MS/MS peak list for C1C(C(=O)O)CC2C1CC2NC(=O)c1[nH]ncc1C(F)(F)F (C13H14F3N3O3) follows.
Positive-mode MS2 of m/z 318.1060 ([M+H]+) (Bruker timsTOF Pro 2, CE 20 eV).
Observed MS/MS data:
[318.1067 6]
[300.0961 22]
[272.1011 100]
[206.0540 28]
[180.0386 35]
[160.0322 27]
[93.0702 25]
CCS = 167.1
